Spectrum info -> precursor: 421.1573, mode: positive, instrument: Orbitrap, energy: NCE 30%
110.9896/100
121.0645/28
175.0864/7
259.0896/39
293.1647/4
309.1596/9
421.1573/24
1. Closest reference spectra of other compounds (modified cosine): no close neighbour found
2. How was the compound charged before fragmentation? [M+H]+
3. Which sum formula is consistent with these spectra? C24H24N2O3S
4. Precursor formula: C24H25N2O3S+
5. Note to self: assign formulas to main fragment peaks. 259.0896 C14H15N2OS+; 121.0645 C8H9O+; 110.9896 C5H3OS+
6. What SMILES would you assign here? c1cc(CCC(=O)Nc2ccc3c(c2)CN(C(=O)c2cccs2)CC3)ccc1OC
